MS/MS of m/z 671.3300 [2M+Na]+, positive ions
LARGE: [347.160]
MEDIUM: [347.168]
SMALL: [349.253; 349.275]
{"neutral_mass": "324.1699", "formula": "C17H20N6O", "smiles": "O=C(c1cccnn1)N1CC(c2nc(C3CC3)n[nH]2)C(C2CC2)C1", "name": "3-[(3R,4R)-3-cyclopropyl-4-(3-cyclopropyl-1H-1,2,4-triazol-5-yl)pyrrolidine-1-carbonyl]pyridazine", "instrument": "Bruker timsTOF Pro 2", "collision_energy": "40 eV", "ccs": "258.2"}
